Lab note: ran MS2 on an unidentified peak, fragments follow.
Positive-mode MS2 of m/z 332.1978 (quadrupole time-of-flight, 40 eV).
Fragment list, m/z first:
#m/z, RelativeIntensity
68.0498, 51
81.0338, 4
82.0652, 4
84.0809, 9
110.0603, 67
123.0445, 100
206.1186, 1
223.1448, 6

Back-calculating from [M+H]+, 332.1978 - 1.0073 yields a neutral mass of 331.1905 Da.
Q: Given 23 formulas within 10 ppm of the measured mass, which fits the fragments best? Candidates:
C15H26FN3O4 -0.6 ppm, 100%
C11H25N9OS +0.7 ppm, 100%
C18H25N3O3 +2.8 ppm, 100%
C13H26ClN7O +5.4 ppm, 100%
C12H26N7O2P +5.9 ppm, 100%
Result: C18H25N3O3 (+2.8 ppm, RDBE 8). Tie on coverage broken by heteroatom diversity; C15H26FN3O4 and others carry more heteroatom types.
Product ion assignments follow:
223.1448 C12H19N2O2+, loss of C6H7NO
123.0445 C7H7O2+, loss of C11H19N3O
110.0603 C6H8NO+, loss of C12H18N2O2
84.0809 C5H10N+, loss of C13H16N2O3; tetrahydropyridinium (piperidine type)
82.0652 C5H8N+, loss of C13H18N2O3
81.0338 C5H5O+, loss of C13H21N3O2
68.0498 C4H6N+, loss of C14H20N2O3
Assigned: N-{1-[(3,5-dimethyl-1,2-oxazol-4-yl)methyl]piperidin-4-yl}-2,5-dimethylfuran-3-carboxamide / C18H25N3O3 / Cc1cc(C(=O)NC2CCN(Cc3c(C)noc3C)CC2)c(C)o1
